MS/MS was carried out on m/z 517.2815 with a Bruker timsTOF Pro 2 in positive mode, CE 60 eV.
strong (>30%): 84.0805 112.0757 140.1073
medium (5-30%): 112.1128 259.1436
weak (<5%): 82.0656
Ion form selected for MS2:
[2M+H]+
So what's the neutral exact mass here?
258.1368
Which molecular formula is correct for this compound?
C15H18N2O2
Structure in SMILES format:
N#Cc1cccc(OCCCN2CCCCC2=O)c1
